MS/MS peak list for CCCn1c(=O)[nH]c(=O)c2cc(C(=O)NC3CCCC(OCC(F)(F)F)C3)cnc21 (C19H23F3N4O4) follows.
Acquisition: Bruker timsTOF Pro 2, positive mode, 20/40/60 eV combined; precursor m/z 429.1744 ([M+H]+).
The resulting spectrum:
(79.0546 10) (C6H7+)
(81.0702 37) (C6H9+)
(147.0195 34) (C7H3N2O2+)
(164.0460 14) (C7H6N3O2+)
(190.0253 83)
(192.0377 3)
(207.0519 33)
(232.0722 100) (C11H10N3O3+)
(249.0987 70) (C11H13N4O3+)
(329.1617 61)
(387.1278 4) (C16H18F3N4O4+)
(429.1751 58) (C19H24F3N4O4+)
Ion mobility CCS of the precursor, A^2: 198.5
